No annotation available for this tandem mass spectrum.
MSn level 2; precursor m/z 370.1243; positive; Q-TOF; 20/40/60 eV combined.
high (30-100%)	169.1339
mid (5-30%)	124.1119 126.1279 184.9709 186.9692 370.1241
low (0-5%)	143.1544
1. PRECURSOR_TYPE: [M+H]+
2. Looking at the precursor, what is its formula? C15H25BrN5O+
3. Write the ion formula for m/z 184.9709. C6H6BrN2+
4. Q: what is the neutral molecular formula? C15H24BrN5O
5. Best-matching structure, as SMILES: CC(NC(=O)NCC1CCCCN(C)C1)c1ncc(Br)cn1
6. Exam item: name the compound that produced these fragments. 3-[1-(5-bromopyrimidin-2-yl)ethyl]-1-[(1-methylazepan-3-yl)methyl]urea
